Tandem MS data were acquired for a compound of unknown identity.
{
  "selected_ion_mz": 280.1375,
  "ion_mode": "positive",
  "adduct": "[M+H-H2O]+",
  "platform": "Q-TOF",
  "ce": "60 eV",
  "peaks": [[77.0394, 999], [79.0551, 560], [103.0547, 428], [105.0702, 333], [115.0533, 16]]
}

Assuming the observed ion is [M+H-H2O]+, M is 280.1375 + 17.0033 = 297.1408 Da.
Formula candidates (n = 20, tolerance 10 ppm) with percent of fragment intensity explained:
C13H17F2N5O +2.3 ppm, 100%
C15H23NO3S +3.1 ppm, 100%
C8H20FN7O2S +8.3 ppm, 82%
C12H19N5O4 -9.8 ppm, 100%
The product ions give C15H23NO3S and C12H19N5O4 the same support; formula: C15H23NO3S (+3.1 ppm, RDBE 5).
Top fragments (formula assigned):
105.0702 C8H9+, loss of C7H13NO2S
103.0547 C8H7+, loss of C7H15NO2S
79.0551 C6H7+, loss of C9H15NO2S
77.0394 C6H5+, loss of C9H17NO2S; phenyl
These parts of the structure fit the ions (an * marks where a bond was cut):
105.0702 *c1ccc(C)cc1C
103.0547 *c1ccc(C)cc1C
ID: Cc1ccc(S(=O)(=O)NC2CCCCCC2O)c(C)c1  FORMULA: C15H23NO3S
